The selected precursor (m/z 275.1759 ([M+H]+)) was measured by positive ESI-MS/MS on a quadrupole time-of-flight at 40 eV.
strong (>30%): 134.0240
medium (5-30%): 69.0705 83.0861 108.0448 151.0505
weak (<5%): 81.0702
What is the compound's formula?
C16H22N2O2
Proposed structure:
CCC1CCC(CNC(=O)c2cc(C#N)oc2C)CC1
